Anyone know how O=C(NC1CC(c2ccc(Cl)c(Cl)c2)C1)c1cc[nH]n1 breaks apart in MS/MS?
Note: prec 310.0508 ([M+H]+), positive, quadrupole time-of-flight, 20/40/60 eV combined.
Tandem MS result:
{"mass": [129.0708, 199.0082, 164.0395, 128.0629, 95.0250, 158.9774, 163.0321, 127.0553],
 "rel_int": [999, 921, 683, 540, 528, 379, 306, 236]}
CCS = 179.3
